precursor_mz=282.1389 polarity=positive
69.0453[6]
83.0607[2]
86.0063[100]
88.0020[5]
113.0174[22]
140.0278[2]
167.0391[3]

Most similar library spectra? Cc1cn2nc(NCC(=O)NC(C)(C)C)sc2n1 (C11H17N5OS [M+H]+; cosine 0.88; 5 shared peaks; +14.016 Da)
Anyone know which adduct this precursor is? [M+H]+
Formula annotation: C12H19N5OS
Formula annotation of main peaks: 167.0391 C6H7N4S+
What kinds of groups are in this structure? amide; imidazole
Elucidated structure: CCN(CC)C(=O)CN(C)c1nn2cc(C)nc2s1
Which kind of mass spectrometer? Bruker timsTOF Pro 2
Energy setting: 60 eV
Collision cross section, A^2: 165.7
